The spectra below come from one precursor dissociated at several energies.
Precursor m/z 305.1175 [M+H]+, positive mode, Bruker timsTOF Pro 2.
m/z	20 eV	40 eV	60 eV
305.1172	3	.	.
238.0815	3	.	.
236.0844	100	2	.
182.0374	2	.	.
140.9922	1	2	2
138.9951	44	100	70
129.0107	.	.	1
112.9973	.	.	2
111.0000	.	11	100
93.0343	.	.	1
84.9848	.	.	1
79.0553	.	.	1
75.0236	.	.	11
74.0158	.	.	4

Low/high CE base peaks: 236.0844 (C13H15ClNO+) / 111.0000 (C6H4Cl+).
{"fragments": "236.0844 C13H15ClNO+, 138.9951 C7H4ClO+, 111.0000 C6H4Cl+, 75.0236 C6H3+", "formula": "C15H17ClN4O", "smiles": "O=C(c1ccccc1Cl)N1CCCC(n2ccnn2)CC1"}
